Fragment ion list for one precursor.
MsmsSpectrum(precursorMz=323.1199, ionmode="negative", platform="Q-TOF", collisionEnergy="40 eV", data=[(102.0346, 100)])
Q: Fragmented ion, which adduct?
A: [M-H]-
Q: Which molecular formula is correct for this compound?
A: C19H17FN2O2
Q: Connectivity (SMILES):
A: N#Cc1ccc(C(=O)NCC2CCOC2c2ccc(F)cc2)cc1
